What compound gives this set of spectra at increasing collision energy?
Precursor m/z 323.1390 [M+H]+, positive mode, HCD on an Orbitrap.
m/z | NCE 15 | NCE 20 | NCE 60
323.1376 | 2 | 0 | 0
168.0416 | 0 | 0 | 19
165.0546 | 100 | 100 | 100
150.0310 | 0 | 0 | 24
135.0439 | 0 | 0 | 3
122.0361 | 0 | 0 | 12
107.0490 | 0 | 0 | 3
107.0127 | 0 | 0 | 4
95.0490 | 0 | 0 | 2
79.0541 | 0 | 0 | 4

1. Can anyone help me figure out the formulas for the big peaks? 165.0546 C9H9O3+, 150.0310 C8H6O3+, 122.0361 C7H6O2+
2. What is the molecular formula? C19H18N2O3
3. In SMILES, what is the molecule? c1(OC)cccc(OC)c1C(=O)Nc1ccccc1-n1cccc1
